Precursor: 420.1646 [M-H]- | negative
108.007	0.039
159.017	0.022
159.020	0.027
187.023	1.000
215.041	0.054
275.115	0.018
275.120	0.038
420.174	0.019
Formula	C20H22F3N5O2
Fragments	187.023 C6H2F3N4-
Smiles	CCOc1ccc(C2(CNc3ccc4nnc(C(F)(F)F)n4n3)CCOCC2)cc1
Instrument	Bruker timsTOF Pro 2
Collision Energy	40 eV
Ccs	199.7
